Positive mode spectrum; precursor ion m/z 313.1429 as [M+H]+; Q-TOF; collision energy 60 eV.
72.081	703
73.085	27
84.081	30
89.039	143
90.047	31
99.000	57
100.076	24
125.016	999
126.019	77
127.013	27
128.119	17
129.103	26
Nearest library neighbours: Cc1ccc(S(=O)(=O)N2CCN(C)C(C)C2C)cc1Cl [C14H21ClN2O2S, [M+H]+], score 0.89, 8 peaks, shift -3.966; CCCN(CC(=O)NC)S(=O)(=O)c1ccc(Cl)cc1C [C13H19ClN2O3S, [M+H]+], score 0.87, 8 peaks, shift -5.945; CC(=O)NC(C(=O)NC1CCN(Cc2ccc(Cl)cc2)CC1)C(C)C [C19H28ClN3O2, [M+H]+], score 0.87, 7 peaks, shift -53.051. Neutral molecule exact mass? 312.1353. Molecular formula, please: C14H21ClN4O2. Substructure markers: 125.016 = chlorobenzyl. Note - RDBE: 6. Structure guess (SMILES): C(NC(=O)NCc1ccc(Cl)cc1)C(=O)NCC(C)(C)N.
